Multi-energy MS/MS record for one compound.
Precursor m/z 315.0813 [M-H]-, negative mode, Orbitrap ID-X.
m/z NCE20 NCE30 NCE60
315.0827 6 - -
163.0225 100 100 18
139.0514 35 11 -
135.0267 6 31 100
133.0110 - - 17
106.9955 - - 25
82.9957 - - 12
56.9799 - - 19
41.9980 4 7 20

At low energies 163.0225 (C9H7OS-) dominates the spectrum; 135.0267 (C8H7S-) does so at high energies.
{"fragments": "163.0225 C9H7OS-, 139.0514 C6H7N2O2-, 135.0267 C8H7S-, 133.0110 C8H5S-, 106.9955 C6H3S-, 82.9957 C4H3S-, 41.9980 CNO-", "formula": "C16H16N2O3S", "smiles": "Cc1noc(C)c1C(=O)NCC(c1ccco1)c1cccs1"}
